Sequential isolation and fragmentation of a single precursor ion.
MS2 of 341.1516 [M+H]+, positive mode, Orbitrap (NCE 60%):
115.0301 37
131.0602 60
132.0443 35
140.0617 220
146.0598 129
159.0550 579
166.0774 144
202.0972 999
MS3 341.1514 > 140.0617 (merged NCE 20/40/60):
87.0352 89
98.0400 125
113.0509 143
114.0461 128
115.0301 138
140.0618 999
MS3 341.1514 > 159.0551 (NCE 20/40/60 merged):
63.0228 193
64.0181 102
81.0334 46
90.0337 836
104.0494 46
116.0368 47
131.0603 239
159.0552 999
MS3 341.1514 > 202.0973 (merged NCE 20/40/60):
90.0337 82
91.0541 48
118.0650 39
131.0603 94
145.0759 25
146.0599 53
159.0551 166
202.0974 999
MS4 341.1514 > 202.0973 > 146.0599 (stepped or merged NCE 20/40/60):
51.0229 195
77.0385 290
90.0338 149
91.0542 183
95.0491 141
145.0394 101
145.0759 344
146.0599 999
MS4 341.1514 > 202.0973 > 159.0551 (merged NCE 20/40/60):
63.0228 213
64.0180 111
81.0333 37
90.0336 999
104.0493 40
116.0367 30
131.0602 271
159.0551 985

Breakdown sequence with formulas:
C17H18FN6O+ -(C11H11N3O)-> C6H7FN3+
C17H18FN6O+ -(C8H11FN4)-> C9H7N2O+
C17H18FN6O+ -(C6H6FN3)-> C11H12N3O+ -(C2H4N2)-> C9H8NO+
C17H18FN6O+ -(C6H6FN3)-> C11H12N3O+ -(C2H5N)-> C9H7N2O+
Question: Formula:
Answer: C17H17FN6O
Question: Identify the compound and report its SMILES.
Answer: Cn1c(N2CCN(c3ncc(F)cn3)CC2)nc2ccccc2c1=O
